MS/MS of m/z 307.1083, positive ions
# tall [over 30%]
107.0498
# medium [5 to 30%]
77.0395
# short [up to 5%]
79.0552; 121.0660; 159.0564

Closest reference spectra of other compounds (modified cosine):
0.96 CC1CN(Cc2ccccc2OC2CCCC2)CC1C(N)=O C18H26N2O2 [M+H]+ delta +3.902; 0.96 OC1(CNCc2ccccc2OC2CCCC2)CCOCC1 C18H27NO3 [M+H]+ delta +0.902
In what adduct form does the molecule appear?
[M+H]+
Determine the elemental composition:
C18H14N2O3
Fragment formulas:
107.0498 C7H7O+, 77.0395 C6H5+
Informative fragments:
107.0498 = hydroxybenzyl, 77.0395 = phenyl
Proposed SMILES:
Oc1ccc(CCc2nc(-c3cc4ccccc4o3)no2)cc1
Instrument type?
Bruker timsTOF Pro 2
Which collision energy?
20/40/60 eV combined
Collision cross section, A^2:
234.0
